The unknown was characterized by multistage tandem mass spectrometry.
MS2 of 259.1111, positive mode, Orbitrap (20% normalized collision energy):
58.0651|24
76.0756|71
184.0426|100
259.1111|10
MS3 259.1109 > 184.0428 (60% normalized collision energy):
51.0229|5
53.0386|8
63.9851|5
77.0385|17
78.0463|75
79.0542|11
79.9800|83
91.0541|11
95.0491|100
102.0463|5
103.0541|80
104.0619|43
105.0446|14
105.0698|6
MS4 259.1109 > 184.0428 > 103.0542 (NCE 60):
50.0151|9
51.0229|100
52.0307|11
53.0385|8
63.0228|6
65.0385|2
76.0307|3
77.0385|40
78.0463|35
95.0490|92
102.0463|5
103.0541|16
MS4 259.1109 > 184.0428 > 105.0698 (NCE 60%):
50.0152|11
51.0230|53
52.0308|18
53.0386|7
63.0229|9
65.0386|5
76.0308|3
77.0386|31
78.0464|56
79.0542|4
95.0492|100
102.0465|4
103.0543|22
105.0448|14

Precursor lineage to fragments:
C11H19N2O3S+ -(C3H9NO)-> C8H10NO2S+ -(H3NO2S)-> C8H7+
C11H19N2O3S+ -(C3H9NO)-> C8H10NO2S+ -(HNO2S)-> C8H9+
Q: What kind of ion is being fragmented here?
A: [M+H]+
Q: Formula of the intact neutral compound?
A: C11H18N2O3S
Q: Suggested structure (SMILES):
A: CC(O)CNC(C)c1cccc(S(N)(=O)=O)c1
Q: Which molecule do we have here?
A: 3-[1-(2-hydroxypropylamino)ethyl]benzenesulfonamide
